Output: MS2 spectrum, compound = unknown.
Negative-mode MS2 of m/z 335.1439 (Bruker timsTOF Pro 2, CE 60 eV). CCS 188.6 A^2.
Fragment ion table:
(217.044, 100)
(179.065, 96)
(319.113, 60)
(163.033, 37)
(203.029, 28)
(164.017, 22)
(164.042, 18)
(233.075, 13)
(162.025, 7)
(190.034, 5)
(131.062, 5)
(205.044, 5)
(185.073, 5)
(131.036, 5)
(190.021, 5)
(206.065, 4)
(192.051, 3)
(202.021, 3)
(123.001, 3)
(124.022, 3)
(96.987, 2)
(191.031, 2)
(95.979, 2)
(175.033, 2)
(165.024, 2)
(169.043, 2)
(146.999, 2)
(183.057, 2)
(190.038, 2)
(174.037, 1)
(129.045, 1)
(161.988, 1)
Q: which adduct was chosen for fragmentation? [M-H]-. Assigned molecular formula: C17H24N2O3S. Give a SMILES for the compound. CC(OCC1CCCO1)C(=O)Nc1cc(C(C)(C)C)sc1C#N. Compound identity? N-(5-tert-butyl-2-cyanothiophen-3-yl)-2-[(oxolan-2-yl)methoxy]propanamide.
